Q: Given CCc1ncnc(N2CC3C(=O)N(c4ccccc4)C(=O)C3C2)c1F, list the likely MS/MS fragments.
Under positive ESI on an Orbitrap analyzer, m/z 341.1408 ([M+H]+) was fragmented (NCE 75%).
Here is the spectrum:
strong (>30%): 154.077
medium (5-30%): 68.049 80.049 100.055 112.043 126.059 127.066 139.054 159.079 174.102 178.077 326.116 341.140
weak (<5%): 133.063 153.069 192.093
